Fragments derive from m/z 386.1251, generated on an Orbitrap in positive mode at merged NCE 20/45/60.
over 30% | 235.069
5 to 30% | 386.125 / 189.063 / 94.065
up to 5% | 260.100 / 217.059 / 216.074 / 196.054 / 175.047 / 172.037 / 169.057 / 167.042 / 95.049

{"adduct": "[M+H]+", "formula": "C16H18F3N5OS", "rdbe": "9", "groups": "amide, aniline nitrogen, piperazine, imidazole, thiazole, trifluoromethyl", "smiles": "O=C(c1nc(C(F)(F)F)n2c1CCCC2)N1CCN(c2nccs2)CC1"}
